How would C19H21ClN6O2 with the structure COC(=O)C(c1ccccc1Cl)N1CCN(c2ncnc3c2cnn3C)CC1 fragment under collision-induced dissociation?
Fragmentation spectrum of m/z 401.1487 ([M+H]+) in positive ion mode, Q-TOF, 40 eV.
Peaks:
HIGH (over 30%) | 155.0268; 176.0939; 202.1098
MID (5 to 30%) | 150.0784; 183.0215
LOW (up to 5%) | 133.0520; 166.0425
